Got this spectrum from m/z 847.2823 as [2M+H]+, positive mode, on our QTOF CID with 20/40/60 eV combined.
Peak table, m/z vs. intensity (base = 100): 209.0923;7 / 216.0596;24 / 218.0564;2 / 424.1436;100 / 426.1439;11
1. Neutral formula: C21H21N5O3S
2. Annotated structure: O=C(CCN1C(=O)NC2(CCCC2)C1=O)Nc1ccc(-c2cn3ccsc3n2)cc1
